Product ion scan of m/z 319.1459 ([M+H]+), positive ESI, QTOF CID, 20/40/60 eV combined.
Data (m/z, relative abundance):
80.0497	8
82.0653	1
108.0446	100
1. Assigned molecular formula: C17H19FN2O3
2. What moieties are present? amide; benzene ring; aryl fluoride
3. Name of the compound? N-{5-fluoro-2-[(oxolan-2-yl)methoxy]phenyl}-1-methyl-1H-pyrrole-2-carboxamide
4. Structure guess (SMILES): Cn1cccc1C(=O)Nc1cc(F)ccc1OCC1CCCO1
